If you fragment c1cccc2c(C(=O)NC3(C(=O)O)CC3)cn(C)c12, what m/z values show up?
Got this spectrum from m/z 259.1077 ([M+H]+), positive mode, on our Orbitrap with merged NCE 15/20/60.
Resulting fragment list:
large (over 30%): m/z 130.0650 [C9H8N+]; 158.0599 [C10H8NO+]
medium (5 to 30%): m/z 103.0540
small (up to 5%): m/z 95.0489; 128.0493 [C9H6N+]
